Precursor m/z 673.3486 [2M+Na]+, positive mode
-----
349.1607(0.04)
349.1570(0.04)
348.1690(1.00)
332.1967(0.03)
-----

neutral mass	325.1790
formula	C19H23N3O2
fragments	348.1690 C19H23N3NaO2+
instrument	Bruker timsTOF Pro 2
collision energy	40 eV
ccs	251.7
